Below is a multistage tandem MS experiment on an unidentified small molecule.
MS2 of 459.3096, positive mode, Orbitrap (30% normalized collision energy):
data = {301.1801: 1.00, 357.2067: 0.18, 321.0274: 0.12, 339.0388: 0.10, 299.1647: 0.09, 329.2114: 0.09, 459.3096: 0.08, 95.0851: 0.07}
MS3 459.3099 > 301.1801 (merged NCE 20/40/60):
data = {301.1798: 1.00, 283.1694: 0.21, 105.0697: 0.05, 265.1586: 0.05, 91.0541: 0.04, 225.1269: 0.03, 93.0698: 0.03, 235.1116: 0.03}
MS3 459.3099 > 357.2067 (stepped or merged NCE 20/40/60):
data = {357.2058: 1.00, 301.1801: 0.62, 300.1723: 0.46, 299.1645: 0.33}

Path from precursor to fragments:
C28H43O5+ -(C9H18O2)-> C19H25O3+
C28H43O5+ -(C6H14O)-> C22H29O4+
How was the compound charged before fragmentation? [M+H-H2O]+. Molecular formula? C28H44O6. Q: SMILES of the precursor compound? C=C(CC(O)C(C)(O)C1CCC2(O)C3=CC(=O)C4CC(O)C(O)CC4(C)C3CCC12C)C(C)C. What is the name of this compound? Ergosta-7,24(28)-dien-6-one, 2,3,14,20,22-pentahydroxy-, (2beta,3beta,5beta,22R)-. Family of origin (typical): Polyporaceae.
